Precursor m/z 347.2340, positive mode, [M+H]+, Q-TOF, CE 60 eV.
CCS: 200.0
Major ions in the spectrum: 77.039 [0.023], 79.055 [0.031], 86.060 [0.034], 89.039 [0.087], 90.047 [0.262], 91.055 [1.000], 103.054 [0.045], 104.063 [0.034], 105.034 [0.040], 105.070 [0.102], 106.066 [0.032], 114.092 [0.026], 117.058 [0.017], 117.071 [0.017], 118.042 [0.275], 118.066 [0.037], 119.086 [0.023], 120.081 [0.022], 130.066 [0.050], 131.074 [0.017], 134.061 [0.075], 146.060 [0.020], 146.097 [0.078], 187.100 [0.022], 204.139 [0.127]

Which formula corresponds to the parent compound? C20H30N2O3
Annotated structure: C1CC(NCc2ccc(C(=O)N3CC(C)OC(C)C3)cc2)C(C)CO1
